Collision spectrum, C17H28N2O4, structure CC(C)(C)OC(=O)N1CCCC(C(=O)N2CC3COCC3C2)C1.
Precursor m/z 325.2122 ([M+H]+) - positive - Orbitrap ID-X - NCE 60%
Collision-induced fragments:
peak_mz	Relative
44.0495	15
56.0494	8
58.0650	9
67.0541	24
69.0697	4
72.0442	19
82.0650	4
84.0806	90
94.0650	5
110.0599	29
112.0755	57
114.0912	85
126.0911	31
128.0704	9
140.0705	100
158.0810	19
196.1330	19
223.1439	16
225.1595	24
251.1385	22
